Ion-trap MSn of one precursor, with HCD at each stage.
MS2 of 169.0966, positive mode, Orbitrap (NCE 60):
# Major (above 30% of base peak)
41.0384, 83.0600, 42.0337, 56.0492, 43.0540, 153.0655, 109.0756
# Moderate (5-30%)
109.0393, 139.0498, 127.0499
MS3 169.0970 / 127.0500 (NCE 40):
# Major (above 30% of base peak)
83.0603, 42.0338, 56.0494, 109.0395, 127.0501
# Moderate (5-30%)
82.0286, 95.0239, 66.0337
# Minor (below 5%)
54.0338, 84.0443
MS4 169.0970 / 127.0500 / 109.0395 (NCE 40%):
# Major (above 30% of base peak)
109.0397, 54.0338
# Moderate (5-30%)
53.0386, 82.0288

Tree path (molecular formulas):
C8H13N2O2+, minus C3H6 gives C5H7N2O2+, minus H2O gives C5H5N2O+
By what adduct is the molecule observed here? [M+H]+. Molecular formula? C8H12N2O2. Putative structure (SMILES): CC(C)c1cc(C(=O)O)n(C)n1.
